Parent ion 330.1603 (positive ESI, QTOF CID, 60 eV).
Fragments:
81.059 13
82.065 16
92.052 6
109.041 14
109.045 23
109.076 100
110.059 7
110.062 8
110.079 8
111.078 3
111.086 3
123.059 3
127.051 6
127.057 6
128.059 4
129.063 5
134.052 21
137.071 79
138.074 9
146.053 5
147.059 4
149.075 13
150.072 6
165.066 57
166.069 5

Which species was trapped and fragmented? [M+H]+
Major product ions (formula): 165.066 C8H9N2O2+; 137.071 C7H9N2O+; 109.076 C6H9N2+
Provide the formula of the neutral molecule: C18H20FN3O2
SMILES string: Cc1ccn(C)c(=O)c1NC(=O)N1CCc2cccc(F)c2C1C
